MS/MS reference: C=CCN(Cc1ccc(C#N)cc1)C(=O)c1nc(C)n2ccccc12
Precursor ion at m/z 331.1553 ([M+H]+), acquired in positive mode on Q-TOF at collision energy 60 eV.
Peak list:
strong (over 30%) | 90.034 / 105.044 / 119.037 / 131.061 / 159.056
medium (5 to 30%) | 78.034 / 104.050
weak (up to 5%) | 77.038
CCS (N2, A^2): 183.6
